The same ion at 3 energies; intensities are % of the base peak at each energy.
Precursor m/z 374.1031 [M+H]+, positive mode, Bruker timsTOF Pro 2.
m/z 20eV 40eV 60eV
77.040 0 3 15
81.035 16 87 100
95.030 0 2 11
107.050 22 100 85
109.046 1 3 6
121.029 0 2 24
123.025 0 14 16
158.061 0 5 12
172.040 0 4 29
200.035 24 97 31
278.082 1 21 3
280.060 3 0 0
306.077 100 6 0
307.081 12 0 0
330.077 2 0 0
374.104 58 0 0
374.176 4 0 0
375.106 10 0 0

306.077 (C18H12NO4+) is most intense at low collision energy but is overtaken by 81.035 (C5H5O+) at high collision energy.
Empirical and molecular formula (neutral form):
C22H15NO5
Assigned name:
2-[(furan-2-yl)methyl]-1-(3-hydroxyphenyl)-1H,2H,3H,9H-chromeno[2,3-c]pyrrole-3,9-dione
SMILES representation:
O=C1c2oc3ccccc3c(=O)c2C(c2cccc(O)c2)N1Cc1ccco1
